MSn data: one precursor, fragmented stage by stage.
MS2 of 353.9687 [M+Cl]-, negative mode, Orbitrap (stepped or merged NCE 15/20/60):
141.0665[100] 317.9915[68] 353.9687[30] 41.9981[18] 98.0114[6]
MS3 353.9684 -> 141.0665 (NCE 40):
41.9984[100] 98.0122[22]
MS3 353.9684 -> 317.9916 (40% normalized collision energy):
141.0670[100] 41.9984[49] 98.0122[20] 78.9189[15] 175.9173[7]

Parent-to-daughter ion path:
C10H14BrClN3O2S- -(C4H5BrClNS)-> C6H9N2O2-
C10H14BrClN3O2S- -(ClH)-> C10H13BrN3O2S-
- Molecular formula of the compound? C10H14BrN3O2S
- Top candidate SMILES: CC(C)C(NC(=O)Nc1cscc1Br)C(N)=O
